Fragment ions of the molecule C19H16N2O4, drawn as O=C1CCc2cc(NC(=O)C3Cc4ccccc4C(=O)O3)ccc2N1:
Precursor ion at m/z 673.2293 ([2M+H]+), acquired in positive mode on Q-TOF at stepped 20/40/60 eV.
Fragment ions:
strong (>30%): 337.118 [C19H17N2O4+]
medium (5-30%): 119.049 [C8H7O+] 131.051 [C9H7O+] 147.045 [C9H7O2+] 163.087 [C9H11N2O+] 189.066 [C10H9N2O2+] 291.113 [C18H15N2O2+] 319.109 [C19H15N2O3+]
weak (<5%): 161.072 [C9H9N2O+]
CCS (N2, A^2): 279.3
